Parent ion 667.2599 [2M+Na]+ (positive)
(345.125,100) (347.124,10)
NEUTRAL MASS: 322.1351
FORMULA: C16H22N2O3S
INSTRUMENT: Bruker timsTOF Pro 2
COLLISION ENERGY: 60 eV
CCS: 244.0
